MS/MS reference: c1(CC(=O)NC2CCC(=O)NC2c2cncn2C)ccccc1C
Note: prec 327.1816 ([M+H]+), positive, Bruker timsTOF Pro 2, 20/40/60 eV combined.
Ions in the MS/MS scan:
Ion m/z;Relative
83.0618;14
95.0619;4
105.0710;20
109.0773;4
113.0721;5
136.0883;4
137.0718;2
150.1020;9
178.0986;29
195.1253;21
245.1295;2
327.1837;100
